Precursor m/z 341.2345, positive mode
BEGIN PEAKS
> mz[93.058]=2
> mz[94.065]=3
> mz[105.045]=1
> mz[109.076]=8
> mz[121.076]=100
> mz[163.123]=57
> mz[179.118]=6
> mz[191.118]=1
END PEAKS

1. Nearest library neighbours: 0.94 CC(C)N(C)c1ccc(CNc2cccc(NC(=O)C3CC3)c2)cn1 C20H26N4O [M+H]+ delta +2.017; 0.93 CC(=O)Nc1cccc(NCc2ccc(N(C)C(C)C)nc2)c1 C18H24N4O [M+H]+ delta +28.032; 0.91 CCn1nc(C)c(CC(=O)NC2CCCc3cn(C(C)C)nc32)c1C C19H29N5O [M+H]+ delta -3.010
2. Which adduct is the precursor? [M+H]+
3. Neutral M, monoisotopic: 340.2263
4. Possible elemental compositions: C20H28N4O (+2.7 ppm), C20H36S2 (+4.1 ppm), C13H25FN10 (+7.2 ppm), C13H33N4O4P (+9.6 ppm); 20 CHNOPSFCl formulas within 10 ppm
5. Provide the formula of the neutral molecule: C20H28N4O
6. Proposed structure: CC(C)C(=O)Nc1cccc(NCc2ccc(N(C)C(C)C)nc2)c1
7. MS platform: Bruker timsTOF Pro 2
8. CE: 40 eV
9. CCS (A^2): 183.1
